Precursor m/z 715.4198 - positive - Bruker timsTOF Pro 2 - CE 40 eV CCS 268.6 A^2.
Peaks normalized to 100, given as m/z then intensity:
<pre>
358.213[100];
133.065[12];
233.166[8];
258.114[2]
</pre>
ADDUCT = [2M+H]+
NEUTRAL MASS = 357.2052
FORMULA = C20H27N3O3
FRAGMENTS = 358.213 C20H28N3O3+; 233.166 C14H21N2O+; 133.065 C9H9O+
SMILES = CCc1ccc(C(=O)NC2CCCN(C(=O)C3CCCC(=O)N3)C2)cc1
